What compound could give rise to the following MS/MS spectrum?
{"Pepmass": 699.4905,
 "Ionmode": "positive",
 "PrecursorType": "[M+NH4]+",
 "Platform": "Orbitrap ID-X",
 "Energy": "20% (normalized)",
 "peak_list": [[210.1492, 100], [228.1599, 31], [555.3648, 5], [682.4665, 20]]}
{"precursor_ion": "C36H67N4O9+", "fragments": "682.4665 C36H64N3O9+", "neutral_losses": "H3N (ammonia from the adduct) to 682.4665", "formula": "C36H63N3O9", "class": "Organic acids and derivatives > Peptidomimetics > Depsipeptides", "groups": "lactone, lactam", "smiles": "CCC(C)C1C(=O)OC(C(C)C)C(=O)N(C)C(C(C)CC)C(=O)OC(C(C)C)C(=O)N(C)C(C(C)CC)C(=O)OC(C(C)C)C(=O)N1C", "name": "Enniatin A"}
